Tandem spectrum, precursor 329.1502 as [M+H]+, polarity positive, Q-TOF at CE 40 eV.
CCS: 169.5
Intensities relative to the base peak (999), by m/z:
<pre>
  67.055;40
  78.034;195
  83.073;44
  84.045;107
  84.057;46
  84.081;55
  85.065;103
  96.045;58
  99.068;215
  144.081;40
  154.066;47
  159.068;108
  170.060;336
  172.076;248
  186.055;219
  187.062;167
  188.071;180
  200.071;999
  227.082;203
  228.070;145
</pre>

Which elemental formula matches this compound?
C18H20N2O4
Name:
N-(oxan-3-yl)-2-[4-(pyridin-2-yloxy)phenoxy]acetamide
Report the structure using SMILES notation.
c1cccnc1Oc1ccc(OCC(=O)NC2CCCOC2)cc1
